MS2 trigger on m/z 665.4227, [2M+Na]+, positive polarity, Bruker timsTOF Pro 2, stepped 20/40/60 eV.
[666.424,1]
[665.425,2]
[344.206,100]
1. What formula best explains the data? C16H27N5O2
2. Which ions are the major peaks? 344.206 C16H27N5NaO2+
